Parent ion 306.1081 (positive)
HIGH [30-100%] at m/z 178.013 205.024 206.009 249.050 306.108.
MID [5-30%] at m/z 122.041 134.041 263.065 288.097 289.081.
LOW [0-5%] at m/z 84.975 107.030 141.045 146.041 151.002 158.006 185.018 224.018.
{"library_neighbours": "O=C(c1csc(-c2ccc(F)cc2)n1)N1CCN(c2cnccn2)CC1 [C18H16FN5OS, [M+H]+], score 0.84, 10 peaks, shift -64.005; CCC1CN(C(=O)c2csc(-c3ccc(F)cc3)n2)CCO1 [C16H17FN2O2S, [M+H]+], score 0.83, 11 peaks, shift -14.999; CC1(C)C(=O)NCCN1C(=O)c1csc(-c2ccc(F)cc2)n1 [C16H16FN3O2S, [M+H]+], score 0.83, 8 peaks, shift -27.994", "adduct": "[M+H]+", "neutral_mass": "305.0998", "candidate_formulas": "C17H20ClNS (+1.1 ppm), C15H16FN3OS (+3.3 ppm), C7H20FN5O3S2 (+5.5 ppm), C10H22F2NO3PS (-5.8 ppm), C13H20ClNO5 (-7.1 ppm); 44 CHNOPSFCl formulas within 10 ppm", "formula": "C15H16FN3OS", "fragments": "249.050 C12H10FN2OS+; 206.009 C10H5FNOS+; 205.024 C10H6FN2S+", "groups": "amide, secondary amine, benzene ring, piperazine, thiazole, aryl fluoride", "smiles": "c1cccc(F)c1-c1nc(C(=O)N2CCNC(C)C2)cs1", "instrument": "Bruker timsTOF Pro 2", "collision_energy": "20/40/60 eV combined", "ccs": "167.1"}
